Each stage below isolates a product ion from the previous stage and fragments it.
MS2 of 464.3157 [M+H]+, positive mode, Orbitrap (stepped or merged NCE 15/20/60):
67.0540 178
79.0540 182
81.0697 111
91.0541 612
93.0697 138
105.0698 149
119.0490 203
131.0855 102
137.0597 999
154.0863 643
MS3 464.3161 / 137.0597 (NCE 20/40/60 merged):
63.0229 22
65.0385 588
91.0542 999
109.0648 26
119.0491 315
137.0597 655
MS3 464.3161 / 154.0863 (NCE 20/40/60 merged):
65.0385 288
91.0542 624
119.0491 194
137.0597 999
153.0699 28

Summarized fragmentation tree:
C30H42NO3+, minus C22H33NO gives C8H9O2+
C30H42NO3+, minus C22H30O gives C8H12NO2+
Elemental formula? C30H41NO3. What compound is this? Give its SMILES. CCC=CCC=CCC=CCC=CCC=CCC=CCCC(=O)NCCc1ccc(O)c(O)c1. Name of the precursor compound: dopamine-C22:6.
